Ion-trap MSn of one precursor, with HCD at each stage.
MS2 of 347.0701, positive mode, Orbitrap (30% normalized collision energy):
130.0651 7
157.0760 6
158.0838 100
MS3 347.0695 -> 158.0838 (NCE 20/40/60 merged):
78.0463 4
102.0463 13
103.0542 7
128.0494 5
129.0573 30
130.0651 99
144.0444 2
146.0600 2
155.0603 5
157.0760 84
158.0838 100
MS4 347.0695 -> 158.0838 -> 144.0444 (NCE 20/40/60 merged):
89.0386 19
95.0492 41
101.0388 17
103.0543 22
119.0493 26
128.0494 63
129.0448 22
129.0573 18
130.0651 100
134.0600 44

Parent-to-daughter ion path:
C16H15N2O5S+ -(C6H5O5S)-> C10H10N2+
What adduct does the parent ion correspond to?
[M+H]+
MolecularFormula:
C16H14N2O5S
Compound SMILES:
Cc1oc(C(=O)O)cc1S(=O)(=O)N(C)c1cccc2cccnc12
